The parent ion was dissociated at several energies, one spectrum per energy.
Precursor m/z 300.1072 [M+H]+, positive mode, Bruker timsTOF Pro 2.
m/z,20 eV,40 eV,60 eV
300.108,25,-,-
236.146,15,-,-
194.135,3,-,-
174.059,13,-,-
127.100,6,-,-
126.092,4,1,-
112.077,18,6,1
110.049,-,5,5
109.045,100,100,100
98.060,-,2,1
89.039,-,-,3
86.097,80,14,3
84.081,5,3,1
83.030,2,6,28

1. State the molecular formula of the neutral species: C14H18FNO3S
2. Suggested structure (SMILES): CCN(C(=O)CS(=O)(=O)Cc1cccc(F)c1)C1CC1
